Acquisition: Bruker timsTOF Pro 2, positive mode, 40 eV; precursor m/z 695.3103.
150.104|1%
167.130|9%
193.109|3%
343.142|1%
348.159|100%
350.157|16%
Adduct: [2M+H]+
Neutral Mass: 347.1513
Formula: C17H22ClN5O
Smiles: C1CCn2c(nnc2CCNC(=O)c2cc(Cl)ccc2NCC)C1
Name: 5-chloro-2-(ethylamino)-N-(2-{5H,6H,7H,8H-[1,2,4]triazolo[4,3-a]pyridin-3-yl}ethyl)benzamide
